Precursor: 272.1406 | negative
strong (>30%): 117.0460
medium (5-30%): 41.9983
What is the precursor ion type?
[M-H]-
Possible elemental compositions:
C15H19N3O2 (+0.5 ppm), C12H23ClF3N (+2.8 ppm), C10H22F3N3S (-2.8 ppm), C12H20FN3O3 (-3.6 ppm), C10H20ClN7 (+3.7 ppm); 7 CHNOPSFCl formulas within 5 ppm
Formula:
C15H19N3O2
Formula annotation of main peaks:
117.0460 C7H5N2-, 41.9983 CNO-
Structure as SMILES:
O=C(NCC(O)C1CCCC1)c1cc2cccnc2[nH]1
Instrument:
Orbitrap ID-X
Energy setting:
NCE 60%
